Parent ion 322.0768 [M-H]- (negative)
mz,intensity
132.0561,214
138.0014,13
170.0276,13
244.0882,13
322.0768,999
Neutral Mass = 323.0841
Formula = C16H13N5OS
Precursor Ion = C16H12N5OS-
Fragments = 132.0561 C7H6N3-
Groups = amide, benzene ring, imidazole, thiazole
Name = 2-methyl-N-(4-methyl-1,3-benzothiazol-2-yl)imidazo[1,2-b]pyridazine-6-carboxamide
Smiles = Cc1cn2nc(C(=O)Nc3nc4c(C)cccc4s3)ccc2n1
Instrument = Orbitrap ID-X
Collision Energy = 20% (normalized)
